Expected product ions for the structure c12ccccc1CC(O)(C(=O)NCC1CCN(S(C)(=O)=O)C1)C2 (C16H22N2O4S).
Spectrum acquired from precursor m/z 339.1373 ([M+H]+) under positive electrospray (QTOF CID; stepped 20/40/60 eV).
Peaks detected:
(84.0817;31) [C5H10N+]
(115.0550;37) [C9H7+]
(117.0706;40) [C9H9+]
(127.0873;49) [C6H11N2O+]
(143.0498;100) [C10H7O+]
(162.0592;19) [C6H12NO2S+]
(205.0646;46)
(321.1276;24) [C16H21N2O3S+]
CCS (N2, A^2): 174.4
